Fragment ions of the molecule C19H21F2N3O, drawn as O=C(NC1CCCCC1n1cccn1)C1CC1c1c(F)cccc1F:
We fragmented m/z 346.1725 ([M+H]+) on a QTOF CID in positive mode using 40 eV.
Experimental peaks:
peak_mz = np.array([81.0703, 98.0968, 127.0357, 133.0452, 153.0513, 181.0462, 198.0727, 278.1351])
int = np.array([23, 56, 32, 22, 73, 100, 56, 6])
assignment = ["C6H9+", "C6H12N+", "C7H5F2+", "C9H6F+", "C9H7F2+", "C10H7F2O+", "C10H10F2NO+", "C16H18F2NO+"]
Collision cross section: 181.2
